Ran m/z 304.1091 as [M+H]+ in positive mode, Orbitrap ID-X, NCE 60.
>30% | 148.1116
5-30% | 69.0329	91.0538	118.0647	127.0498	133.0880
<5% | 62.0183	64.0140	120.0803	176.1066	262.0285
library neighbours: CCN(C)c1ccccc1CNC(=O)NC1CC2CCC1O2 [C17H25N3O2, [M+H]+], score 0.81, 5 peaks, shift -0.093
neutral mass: 303.1026
formula: C17H18ClNO2
precursor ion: C17H19ClNO2+
